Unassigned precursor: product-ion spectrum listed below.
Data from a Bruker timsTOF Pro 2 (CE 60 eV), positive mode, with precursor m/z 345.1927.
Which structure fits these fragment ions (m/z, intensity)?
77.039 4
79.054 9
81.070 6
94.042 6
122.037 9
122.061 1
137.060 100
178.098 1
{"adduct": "[M+H]+", "formula": "C18H24N4O3", "smiles": "CCc1cc(C)c(C(=O)N2CCC(c3cc(O)nc(N(C)C)n3)C2)o1"}
